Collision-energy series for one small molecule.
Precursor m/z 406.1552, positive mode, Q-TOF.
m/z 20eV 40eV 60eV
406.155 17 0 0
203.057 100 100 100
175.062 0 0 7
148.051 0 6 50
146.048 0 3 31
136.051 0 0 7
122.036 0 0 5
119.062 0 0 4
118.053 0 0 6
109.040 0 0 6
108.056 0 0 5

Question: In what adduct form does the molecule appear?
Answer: [M+H]+
Question: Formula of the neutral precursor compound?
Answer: C18H23N5O4S
Question: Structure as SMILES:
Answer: Cc1c(C(=O)N2CCS(=O)(=O)C3(CCCCC3)C2)cnn1-c1ccc(=O)[nH]n1
